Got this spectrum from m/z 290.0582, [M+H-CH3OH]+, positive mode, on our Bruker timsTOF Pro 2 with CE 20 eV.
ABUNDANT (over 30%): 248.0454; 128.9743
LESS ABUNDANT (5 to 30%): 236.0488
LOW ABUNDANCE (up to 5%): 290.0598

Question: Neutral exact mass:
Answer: 321.0768
Question: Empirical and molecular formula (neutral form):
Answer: C16H16ClNO4
Question: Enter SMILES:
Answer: COC(=O)CCN(C(=O)c1ccoc1Cl)c1ccccc1C
